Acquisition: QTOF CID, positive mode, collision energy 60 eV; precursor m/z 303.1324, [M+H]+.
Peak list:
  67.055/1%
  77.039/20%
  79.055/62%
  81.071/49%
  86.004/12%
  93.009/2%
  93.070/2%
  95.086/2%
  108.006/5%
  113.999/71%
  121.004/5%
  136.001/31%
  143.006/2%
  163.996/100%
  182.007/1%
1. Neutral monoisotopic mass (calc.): 302.1242
2. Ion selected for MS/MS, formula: C14H18F3N2O2+
3. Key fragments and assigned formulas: 163.996 C5HF3NO2+; 136.001 C4HF3NO+; 121.004 C5HN2O2+; 108.006 C3HF3N+; 81.071 C6H9+
4. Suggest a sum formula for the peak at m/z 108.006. C3HF3N+
5. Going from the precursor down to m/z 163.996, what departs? C9H17N
6. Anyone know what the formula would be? C14H17F3N2O2
7. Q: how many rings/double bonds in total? 6
8. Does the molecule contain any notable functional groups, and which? amide, trifluoromethyl
9. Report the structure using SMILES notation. O=C(NCC1(C2CCC2)CCC1)c1ncoc1C(F)(F)F
